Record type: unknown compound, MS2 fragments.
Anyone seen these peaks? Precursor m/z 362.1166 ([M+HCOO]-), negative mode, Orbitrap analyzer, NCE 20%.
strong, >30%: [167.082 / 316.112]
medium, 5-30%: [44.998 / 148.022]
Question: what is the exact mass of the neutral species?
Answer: 317.1198
Question: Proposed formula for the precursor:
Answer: C17H20N3O4S-
Question: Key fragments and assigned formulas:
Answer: 316.112 C16H18N3O2S-; 167.082 C8H11N2O2-; 148.022 C8H6NS-
Question: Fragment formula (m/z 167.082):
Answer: C8H11N2O2-
Question: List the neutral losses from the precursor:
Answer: CH2O2 (formic acid from the adduct) to 316.112
Question: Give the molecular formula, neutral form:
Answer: C16H19N3O2S
Question: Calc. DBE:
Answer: 9
Question: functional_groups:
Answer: amide, benzene ring
Question: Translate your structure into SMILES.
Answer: NC(=O)C1CCCCC1NC(=O)Cc1nsc2ccccc12
